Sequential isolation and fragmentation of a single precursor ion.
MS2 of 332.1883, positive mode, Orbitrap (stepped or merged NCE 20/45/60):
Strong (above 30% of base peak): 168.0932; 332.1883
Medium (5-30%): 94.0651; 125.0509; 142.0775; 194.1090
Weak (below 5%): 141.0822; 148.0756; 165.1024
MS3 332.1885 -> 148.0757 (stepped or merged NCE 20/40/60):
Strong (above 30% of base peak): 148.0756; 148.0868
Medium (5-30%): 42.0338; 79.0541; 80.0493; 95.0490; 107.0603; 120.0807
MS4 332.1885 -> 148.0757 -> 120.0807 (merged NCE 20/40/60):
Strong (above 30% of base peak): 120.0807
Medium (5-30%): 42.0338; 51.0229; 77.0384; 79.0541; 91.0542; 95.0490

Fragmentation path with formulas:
C17H23FN5O+ -(C8H13FN4)-> C9H10NO+ -(CO)-> C8H10N+
Question: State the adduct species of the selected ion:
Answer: [M+H]+
Question: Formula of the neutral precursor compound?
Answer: C17H22FN5O
Question: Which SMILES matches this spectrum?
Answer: Cc1nc(C)c(F)c(N2CCN(Cc3ccn(C)c(=O)c3)CC2)n1
